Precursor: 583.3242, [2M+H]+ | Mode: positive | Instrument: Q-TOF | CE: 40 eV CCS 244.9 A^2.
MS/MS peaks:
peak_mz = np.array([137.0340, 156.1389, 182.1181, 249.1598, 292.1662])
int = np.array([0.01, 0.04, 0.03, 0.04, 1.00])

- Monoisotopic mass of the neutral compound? 291.1583
- Which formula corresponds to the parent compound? C15H21N3O3
- Key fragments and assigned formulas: 292.1662 C15H22N3O3+, 249.1598 C14H21N2O2+, 182.1181 C10H16NO2+, 156.1389 C9H18NO+
- Please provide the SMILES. CC1N(C(=O)c2cc(C(N)=O)c[nH]2)CCC12CCOCC2
